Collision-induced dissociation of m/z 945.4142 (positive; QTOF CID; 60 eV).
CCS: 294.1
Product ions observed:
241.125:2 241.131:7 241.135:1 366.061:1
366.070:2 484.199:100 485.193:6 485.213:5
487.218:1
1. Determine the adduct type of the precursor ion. [2M+Na]+
2. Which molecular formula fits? C27H28FN3O3
3. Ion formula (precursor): C54H56F2N6NaO6+
4. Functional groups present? amide; urea; benzene ring; piperidine; aryl fluoride
5. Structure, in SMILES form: c1(Oc2ccc(F)cc2)ccccc1CNC(=O)N1CCC(C(=O)NCc2ccccc2)CC1
6. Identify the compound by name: N4-benzyl-N1-{[2-(4-fluorophenoxy)phenyl]methyl}piperidine-1,4-dicarboxamide
